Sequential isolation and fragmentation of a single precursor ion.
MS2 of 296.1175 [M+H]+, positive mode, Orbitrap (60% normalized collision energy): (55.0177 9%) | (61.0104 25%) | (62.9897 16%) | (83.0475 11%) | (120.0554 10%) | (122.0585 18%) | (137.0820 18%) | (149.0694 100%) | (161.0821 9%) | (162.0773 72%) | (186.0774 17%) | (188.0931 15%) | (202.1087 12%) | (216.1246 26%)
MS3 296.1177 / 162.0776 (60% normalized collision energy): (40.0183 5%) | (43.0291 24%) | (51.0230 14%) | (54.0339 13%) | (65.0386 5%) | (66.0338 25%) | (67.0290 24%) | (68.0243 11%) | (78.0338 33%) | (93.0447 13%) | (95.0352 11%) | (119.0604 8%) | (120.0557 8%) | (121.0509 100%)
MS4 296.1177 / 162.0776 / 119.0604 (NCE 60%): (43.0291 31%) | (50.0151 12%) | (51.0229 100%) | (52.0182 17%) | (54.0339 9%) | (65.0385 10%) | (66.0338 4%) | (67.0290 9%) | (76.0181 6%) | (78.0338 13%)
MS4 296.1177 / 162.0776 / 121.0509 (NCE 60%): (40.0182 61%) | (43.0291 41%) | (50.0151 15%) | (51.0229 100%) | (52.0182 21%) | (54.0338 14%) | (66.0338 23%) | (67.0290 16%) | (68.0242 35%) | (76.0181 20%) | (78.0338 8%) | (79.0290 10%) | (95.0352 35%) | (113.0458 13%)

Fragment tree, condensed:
C12H18N5O2S+, minus C5H10O2S gives C7H8N5+, minus HN3 gives C7H7N2+
C12H18N5O2S+, minus C5H10O2S gives C7H8N5+, minus C2H3N gives C5H5N4+
- Molecular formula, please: C12H17N5O2S
- Which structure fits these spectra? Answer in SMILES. CCCc1cc(N2CC(S(C)(=O)=O)C2)n2ncnc2n1
